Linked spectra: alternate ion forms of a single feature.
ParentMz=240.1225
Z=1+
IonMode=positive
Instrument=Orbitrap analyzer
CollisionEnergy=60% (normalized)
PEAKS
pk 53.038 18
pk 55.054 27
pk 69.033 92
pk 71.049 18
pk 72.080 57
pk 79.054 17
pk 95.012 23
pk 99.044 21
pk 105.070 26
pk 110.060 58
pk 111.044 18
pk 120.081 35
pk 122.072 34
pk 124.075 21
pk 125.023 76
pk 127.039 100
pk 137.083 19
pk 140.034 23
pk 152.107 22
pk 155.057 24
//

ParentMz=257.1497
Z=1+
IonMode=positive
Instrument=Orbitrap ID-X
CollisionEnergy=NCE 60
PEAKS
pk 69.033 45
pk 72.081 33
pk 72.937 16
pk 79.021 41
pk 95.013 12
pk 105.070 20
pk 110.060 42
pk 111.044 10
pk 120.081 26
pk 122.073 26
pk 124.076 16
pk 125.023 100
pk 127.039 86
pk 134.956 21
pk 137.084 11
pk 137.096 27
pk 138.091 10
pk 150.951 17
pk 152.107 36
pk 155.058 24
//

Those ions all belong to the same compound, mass 239.1152 from 240.1225 as [M+H]+; 239.1159 from 257.1497 as [M+NH4]+.
Question: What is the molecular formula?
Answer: C12H17NO4
Question: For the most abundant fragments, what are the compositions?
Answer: from the [M+H]+ precursor, 127.039 C6H7O3+, 125.023 C6H5O3+, 110.060 C6H8NO+, 72.080 C4H10N+, 69.033 C4H5O+
Question: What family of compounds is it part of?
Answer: Organoheterocyclic compounds > Pyrans > Pyranones and derivatives
Question: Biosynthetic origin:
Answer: Polyketides > Cyclic polyketides > 2-pyrone derivatives
Question: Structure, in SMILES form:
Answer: COc1cc(C(NC(C)=O)C(C)C)oc(=O)c1
Question: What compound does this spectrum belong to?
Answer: Campyrone C
Question: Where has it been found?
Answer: Aspergillus niger
